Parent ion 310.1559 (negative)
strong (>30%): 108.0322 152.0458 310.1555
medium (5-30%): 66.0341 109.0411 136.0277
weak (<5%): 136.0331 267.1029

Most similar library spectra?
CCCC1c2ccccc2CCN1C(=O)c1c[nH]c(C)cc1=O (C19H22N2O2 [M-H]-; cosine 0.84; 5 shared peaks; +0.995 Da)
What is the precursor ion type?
[M-H]-
Based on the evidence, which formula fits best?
C18H21N3O2
Which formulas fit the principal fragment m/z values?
152.0458 C6H6N3O2-, 109.0411 C5H5N2O-, 108.0322 C5H4N2O-
Predicted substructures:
amide; benzene ring
Predicted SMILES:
CCCC1c2ccccc2CCN1C(=O)c1cc(C(N)=O)c[nH]1
Name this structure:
5-(1-propyl-1,2,3,4-tetrahydroisoquinoline-2-carbonyl)-1H-pyrrole-3-carboxamide
Instrument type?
Bruker timsTOF Pro 2
Which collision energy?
40 eV
CCS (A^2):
181.8
